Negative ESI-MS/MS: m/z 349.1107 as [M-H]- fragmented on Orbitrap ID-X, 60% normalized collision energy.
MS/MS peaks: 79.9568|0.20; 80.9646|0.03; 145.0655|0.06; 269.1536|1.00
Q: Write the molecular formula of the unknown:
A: C18H22O5S
Q: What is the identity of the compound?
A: Estrone sulfate
Q: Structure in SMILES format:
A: CC12CCC3c4ccc(OS(=O)(=O)O)cc4CCC3C1CCC2=O
